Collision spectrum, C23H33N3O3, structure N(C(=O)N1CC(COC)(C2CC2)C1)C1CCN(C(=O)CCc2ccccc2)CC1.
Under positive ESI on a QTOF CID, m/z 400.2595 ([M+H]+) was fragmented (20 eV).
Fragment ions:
# tall [over 30%]
142.1236 [C8H16NO+] / 259.1444 [C15H19N2O2+] / 400.2606 [C23H34N3O3+]
# medium [5 to 30%]
168.1027 [C9H14NO2+] / 215.1545 [C14H19N2+]
# short [up to 5%]
93.0703 [C7H9+] / 127.0873 [C6H11N2O+]
Collision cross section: 193.4
